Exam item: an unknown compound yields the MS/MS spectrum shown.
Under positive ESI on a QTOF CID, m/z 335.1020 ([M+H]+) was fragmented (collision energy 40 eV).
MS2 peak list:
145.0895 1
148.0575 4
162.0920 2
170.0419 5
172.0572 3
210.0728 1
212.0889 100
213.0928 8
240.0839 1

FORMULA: C14H14F4N2O3
SMILES: O=C(NC1CCCN(c2ccc(OC(F)F)cc2)C1=O)C(F)F
